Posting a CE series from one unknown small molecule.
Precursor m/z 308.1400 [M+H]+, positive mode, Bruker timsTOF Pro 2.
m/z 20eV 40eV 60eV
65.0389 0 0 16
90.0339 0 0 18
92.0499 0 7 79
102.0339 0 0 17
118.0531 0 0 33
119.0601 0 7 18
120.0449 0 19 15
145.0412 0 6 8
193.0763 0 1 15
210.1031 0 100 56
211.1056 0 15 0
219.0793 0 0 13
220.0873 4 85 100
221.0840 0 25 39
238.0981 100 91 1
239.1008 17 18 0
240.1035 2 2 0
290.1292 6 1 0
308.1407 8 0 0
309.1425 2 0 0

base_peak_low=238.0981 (C14H12N3O+); base_peak_high=220.0873 (C14H10N3+)
Main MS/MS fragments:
238.0981 C14H12N3O+; 220.0873 C14H10N3+; 210.1031 C13H12N3+; 193.0763 C13H9N2+; 120.0449 C7H6NO+; 119.0601 C7H7N2+; 118.0531 C7H6N2+; 102.0339 C7H4N+
State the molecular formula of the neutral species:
C18H17N3O2
Can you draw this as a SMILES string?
CC(C)C(=O)Nc1ccccc1-c1nc2ccccc2[nH]c1=O
Compound:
2-methyl-N-[2-(3-oxo-3,4-dihydroquinoxalin-2-yl)phenyl]propanamide
